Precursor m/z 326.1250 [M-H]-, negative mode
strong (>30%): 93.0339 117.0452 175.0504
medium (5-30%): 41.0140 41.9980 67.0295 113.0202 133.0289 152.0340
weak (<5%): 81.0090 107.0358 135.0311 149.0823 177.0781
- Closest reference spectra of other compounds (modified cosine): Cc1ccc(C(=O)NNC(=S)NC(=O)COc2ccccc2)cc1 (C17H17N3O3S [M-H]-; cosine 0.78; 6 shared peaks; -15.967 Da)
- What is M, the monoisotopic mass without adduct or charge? 327.1331
- Possible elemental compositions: C8H18F5N5O3 (-2.2 ppm), C16H17N5O3 (-2.6 ppm), C16H20ClF2N3 (+2.7 ppm), C8H19ClFN9O2 (-3.5 ppm); 21 CHNOPSFCl formulas within 5 ppm
- Determine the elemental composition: C16H17N5O3
- Parent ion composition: C16H16N5O3-
- Annotate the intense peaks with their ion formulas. 149.0823 C7H9N4-; 135.0311 C5H3N4O-; 133.0289 C8H5O2-; 107.0358 C4H3N4-; 93.0339 C6H5O-; 67.0295 C3H3N2-; 41.9980 CNO-; 41.0140 CHN2-
- Structure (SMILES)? CC(C)n1nccc1-c1nnc(NC(=O)COc2ccccc2)o1
- MS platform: Orbitrap ID-X
- CE: NCE 60
